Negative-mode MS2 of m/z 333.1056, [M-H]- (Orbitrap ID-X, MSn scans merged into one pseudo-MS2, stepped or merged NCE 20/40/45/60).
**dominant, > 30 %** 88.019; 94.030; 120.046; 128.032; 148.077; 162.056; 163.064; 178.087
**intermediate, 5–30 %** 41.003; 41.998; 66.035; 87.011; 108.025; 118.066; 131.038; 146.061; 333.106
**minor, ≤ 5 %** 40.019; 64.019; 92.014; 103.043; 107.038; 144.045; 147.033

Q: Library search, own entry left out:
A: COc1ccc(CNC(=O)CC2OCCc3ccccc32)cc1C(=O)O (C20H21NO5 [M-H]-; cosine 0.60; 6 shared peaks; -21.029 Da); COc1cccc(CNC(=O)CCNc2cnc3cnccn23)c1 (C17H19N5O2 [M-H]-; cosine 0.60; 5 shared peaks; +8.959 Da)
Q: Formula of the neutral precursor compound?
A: C17H16F2N2O3
Q: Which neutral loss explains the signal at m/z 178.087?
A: C7H3F2NO
Q: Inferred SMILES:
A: COc1cc(=O)n2c(c1C(=O)Nc1cc(F)cc(F)c1)CCCC2
